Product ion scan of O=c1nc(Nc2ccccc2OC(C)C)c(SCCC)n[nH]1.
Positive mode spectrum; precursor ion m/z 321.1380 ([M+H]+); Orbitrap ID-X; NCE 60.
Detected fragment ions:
n	Peak m/z	I(rel) (%)	Ion
1	65.0384	11	C5H5+
2	75.0010	22
3	92.0493	16	C6H6N+
4	93.0334	11	C6H5O+
5	117.0446	10
6	118.0068	28
7	120.0443	100
8	135.0552	20
9	145.0395	23
10	148.0630	24
11	160.0504	83
12	161.0345	14
13	164.0164	23
14	177.0117	18
15	194.0382	13
16	237.0440	94	C9H9N4O2S+
